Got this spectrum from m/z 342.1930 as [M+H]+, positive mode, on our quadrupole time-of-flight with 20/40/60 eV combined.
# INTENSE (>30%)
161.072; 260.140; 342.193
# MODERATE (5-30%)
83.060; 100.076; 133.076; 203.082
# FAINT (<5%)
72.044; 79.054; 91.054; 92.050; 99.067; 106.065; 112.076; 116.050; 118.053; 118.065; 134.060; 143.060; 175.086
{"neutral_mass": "341.1852", "precursor_ion": "C18H24N5O2+", "fragments": "260.140 C14H18N3O2+; 161.072 C9H9N2O+; 83.060 C4H7N2+", "formula": "C18H23N5O2", "rdbe": "10", "groups": "amide, nitrile, pyridine, imidazole", "name": "3-(5-cyano-2,4-dimethyl-6-oxo-1,6-dihydropyridin-3-yl)-N-[3-(2-methyl-1H-imidazol-1-yl)propyl]propanamide", "smiles": "Cc1[nH]c(=O)c(C#N)c(C)c1CCC(=O)NCCCn1ccnc1C"}
